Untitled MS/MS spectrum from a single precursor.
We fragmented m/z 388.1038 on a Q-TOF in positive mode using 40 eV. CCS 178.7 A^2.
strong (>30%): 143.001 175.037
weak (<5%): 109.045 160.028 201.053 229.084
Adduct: [M+H]+
Precursor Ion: C17H18ClF3N3O2+
Formula: C17H17ClF3N3O2
Groups: amide, benzene ring, pyrazole, trifluoromethyl, aryl chloride
Smiles: Cn1cc(Cl)c(C(=O)NCC2(c3cccc(OC(F)(F)F)c3)CCC2)n1
